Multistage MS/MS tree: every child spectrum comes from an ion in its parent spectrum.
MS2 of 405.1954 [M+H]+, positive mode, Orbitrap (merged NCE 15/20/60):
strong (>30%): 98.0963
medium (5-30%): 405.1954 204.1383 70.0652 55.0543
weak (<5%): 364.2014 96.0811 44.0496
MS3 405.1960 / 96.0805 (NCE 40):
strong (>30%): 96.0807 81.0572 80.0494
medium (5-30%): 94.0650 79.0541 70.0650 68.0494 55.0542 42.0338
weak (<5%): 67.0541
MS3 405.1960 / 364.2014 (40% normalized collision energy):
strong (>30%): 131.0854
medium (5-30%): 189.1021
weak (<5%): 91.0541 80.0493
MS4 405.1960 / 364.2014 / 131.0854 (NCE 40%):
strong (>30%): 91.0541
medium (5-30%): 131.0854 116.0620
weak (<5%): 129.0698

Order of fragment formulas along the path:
C20H29N4O3S+, minus C14H19N3O3S gives C6H10N+
Formula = C20H28N4O3S
Smiles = CN1CCC(Oc2ccc(CNS(=O)(=O)c3cn4c(n3)CCCC4)cc2)CC1
Name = N-({4-[(1-methylpiperidin-4-yl)oxy]phenyl}methyl)-5H,6H,7H,8H-imidazo[1,2-a]pyridine-2-sulfonamide
